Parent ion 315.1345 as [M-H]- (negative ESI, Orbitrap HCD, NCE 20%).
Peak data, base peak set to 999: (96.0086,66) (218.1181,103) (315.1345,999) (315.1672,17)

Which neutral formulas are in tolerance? C15H22F2N2OS (-1.0 ppm), C17H20N2O4 (-1.7 ppm), C7H22Cl2N10 (+3.7 ppm); 22 CHNOPSFCl formulas within 5 ppm
What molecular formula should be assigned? C17H20N2O4
Fragment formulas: 218.1181 C13H16NO2-; 96.0086 C4H2NO2-
Candidate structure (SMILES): C1(=O)NC(=O)CC1Cc1ccc(C(=O)N2CCCC2CO)cc1
